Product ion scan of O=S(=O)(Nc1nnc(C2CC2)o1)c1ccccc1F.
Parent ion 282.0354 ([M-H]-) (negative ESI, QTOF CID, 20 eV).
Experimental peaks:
Large: 158.992 [C6H4FO2S-], 195.995, 198.998
Medium: 95.030 [C6H4F-], 132.032, 262.029 [C11H8N3O3S-], 282.035 [C11H9FN3O3S-]
Small: 123.043
Collision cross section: 160.1
